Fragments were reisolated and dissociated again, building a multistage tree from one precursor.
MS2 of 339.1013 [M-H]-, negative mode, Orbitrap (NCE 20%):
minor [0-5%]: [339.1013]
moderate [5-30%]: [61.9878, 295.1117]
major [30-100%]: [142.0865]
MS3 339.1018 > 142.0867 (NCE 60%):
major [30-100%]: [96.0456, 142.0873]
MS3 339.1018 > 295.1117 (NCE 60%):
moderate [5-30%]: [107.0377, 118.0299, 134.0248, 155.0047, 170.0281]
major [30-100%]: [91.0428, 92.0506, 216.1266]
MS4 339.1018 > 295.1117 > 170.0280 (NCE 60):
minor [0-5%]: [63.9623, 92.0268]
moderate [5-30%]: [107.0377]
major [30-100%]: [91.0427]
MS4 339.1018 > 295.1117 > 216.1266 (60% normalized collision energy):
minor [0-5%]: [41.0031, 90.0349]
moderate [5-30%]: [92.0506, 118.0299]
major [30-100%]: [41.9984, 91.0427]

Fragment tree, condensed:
C15H19N2O5S- -(C8H7NO3S)-> C7H12NO2-
C15H19N2O5S- -(CO2)-> C14H19N2O3S- -(C7H11NO)-> C7H8NO2S-
C15H19N2O5S- -(CO2)-> C14H19N2O3S- -(CH3O2S)-> C13H16N2O-
FORMULA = C15H20N2O5S
SMILES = CS(=O)(=O)c1ccc(NC(=O)N2CCCC(CC(=O)O)C2)cc1
